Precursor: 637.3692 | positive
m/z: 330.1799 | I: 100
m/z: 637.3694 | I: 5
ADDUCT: [2M+Na]+
FORMULA: C16H25N3O3
FRAGMENTS: 330.1799 C16H25N3NaO3+
INSTRUMENT: Bruker timsTOF Pro 2
COLLISION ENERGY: 20 eV
CCS: 243.5
